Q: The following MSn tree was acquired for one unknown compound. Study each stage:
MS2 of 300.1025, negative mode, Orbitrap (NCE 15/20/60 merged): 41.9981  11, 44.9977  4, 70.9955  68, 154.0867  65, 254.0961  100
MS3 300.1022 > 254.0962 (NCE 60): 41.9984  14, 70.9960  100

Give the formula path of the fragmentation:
C12H18N3O4S- -(CH2O2)-> C11H16N3O2S-
1. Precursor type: [M+HCOO]-
2. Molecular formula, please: C11H17N3O2S
3. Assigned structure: C(NC(=O)c1snnc1C)C1(O)CCCCC1
